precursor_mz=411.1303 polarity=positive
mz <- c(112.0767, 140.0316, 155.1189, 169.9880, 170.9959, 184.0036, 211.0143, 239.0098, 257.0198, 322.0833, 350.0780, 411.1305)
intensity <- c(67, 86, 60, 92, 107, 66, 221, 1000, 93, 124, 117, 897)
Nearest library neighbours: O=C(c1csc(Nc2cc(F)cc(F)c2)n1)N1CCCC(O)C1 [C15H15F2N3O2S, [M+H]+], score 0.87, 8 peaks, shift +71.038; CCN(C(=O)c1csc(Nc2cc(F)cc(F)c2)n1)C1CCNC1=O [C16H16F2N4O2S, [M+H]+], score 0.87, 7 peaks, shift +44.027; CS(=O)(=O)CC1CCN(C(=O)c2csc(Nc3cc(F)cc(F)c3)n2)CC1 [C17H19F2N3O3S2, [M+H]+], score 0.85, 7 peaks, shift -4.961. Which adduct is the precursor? [M+H]+. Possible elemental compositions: C12H26Cl2F2N6OS (-0.9 ppm), C18H20F2N4O3S (+1.5 ppm), C13H15FN10O5 (+4.7 ppm), C13H26F3N2O5PS (-5.3 ppm), C13H27ClO12 (+9.6 ppm); 200 CHNOPSFCl formulas within 10 ppm. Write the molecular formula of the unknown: C18H20F2N4O3S. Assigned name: 1-{2-[(3,5-difluorophenyl)amino]-1,3-thiazole-4-carbonyl}-N-(2-hydroxyethyl)piperidine-4-carboxamide. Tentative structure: O=C(NCCO)C1CCN(C(=O)c2csc(Nc3cc(F)cc(F)c3)n2)CC1. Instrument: Bruker timsTOF Pro 2. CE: stepped 20/40/60 eV. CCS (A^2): 188.6.
